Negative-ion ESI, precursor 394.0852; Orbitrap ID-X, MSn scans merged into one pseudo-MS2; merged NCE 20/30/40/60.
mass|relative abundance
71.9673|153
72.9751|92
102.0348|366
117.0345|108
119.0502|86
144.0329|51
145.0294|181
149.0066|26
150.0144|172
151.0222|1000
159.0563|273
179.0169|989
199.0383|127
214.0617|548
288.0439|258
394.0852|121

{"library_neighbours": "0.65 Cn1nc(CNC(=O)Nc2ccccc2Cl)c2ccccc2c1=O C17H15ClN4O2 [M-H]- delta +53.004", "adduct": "[M-H]-", "neutral_mass": "395.0940", "formula": "C20H17N3O4S", "fragments": "179.0169 C9H7O2S-, 159.0563 C9H7N2O-, 151.0222 C8H7OS-, 150.0144 C8H6OS-, 145.0294 C9H5O2-, 117.0345 C8H5O-, 72.9751 C2HOS-, 71.9673 C2OS-", "class": "Benzodiazines", "smiles": "Cn1c(COc2ccc(CC3SC(=O)NC3=O)cc2)nc2ccccc2c1=O", "name": "Balaglitazone"}
